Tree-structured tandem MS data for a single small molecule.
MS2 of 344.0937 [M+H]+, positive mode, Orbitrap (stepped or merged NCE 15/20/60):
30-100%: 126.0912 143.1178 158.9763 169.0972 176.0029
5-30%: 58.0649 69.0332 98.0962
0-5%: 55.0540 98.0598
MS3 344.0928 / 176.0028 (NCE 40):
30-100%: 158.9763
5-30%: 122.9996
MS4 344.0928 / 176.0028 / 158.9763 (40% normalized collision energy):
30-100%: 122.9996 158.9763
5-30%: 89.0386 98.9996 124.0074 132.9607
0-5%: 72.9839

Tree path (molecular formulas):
C15H20Cl2N3O2+, minus C8H12N2O2 gives C7H8Cl2N+, minus H3N gives C7H5Cl2+
1. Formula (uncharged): C15H19Cl2N3O2
2. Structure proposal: C1(=O)CCCN1CC(C)NC(=O)NCc1cccc(Cl)c1Cl
